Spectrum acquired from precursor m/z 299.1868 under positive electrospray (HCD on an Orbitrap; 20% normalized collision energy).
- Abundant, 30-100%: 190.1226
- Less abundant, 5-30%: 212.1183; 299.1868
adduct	[M+H]+
formula	C17H22N4O
smiles	Cc1cc(NC(CN2CCOCC2)c2ccccc2)ncn1
